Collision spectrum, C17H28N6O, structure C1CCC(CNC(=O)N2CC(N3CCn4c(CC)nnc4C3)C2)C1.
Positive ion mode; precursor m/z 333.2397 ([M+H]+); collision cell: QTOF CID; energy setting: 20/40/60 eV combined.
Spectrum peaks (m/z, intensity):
[81.0449, 3];
[110.0716, 7];
[124.0875, 6];
[136.0876, 10];
[151.0984, 13];
[153.1138, 11];
[165.1142, 4];
[179.1297, 27];
[191.1285, 3];
[208.1561, 13];
[234.1353, 4];
[333.2403, 100]
CCS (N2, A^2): 185.0
